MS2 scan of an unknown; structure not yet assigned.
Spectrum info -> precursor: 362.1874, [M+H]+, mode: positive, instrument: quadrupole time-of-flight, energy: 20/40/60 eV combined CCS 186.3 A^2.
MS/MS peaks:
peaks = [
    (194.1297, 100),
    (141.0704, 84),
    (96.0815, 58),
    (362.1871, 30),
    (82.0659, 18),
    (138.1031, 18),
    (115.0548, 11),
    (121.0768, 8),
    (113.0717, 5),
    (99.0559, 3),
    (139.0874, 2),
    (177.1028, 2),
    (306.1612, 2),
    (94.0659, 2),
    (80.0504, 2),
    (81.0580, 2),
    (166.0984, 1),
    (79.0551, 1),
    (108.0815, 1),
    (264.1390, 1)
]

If [M+H]+ is correct, the neutral compound is 362.1874 - 1.0073 = 361.1801 Da.
Even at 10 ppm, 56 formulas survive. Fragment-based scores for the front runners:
C19H24FN3O3 -0.1 ppm, 99%
C22H23N3O2 +3.0 ppm, 100%
C12H21F2N9O2 +4.1 ppm, 100%
C19H27N3O2S -6.3 ppm, 99%
Parsimony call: C22H23N3O2 (+3.0 ppm, RDBE 13) beats C12H21F2N9O2, which covers the fragments equally but needs more heteroatom kinds.
Assign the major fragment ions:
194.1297 C10H16N3O+, loss of C12H8O
141.0704 C11H9+, loss of C11H15N3O2
138.1031 C7H12N3+, loss of C15H12O2
121.0768 C7H9N2+, loss of C15H15NO2
96.0815 C6H10N+, loss of C16H14N2O2
Taken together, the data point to CCc1nnc(C23CCC2CCN3C(=O)Cc2cccc3ccccc23)o1 (C22H23N3O2).
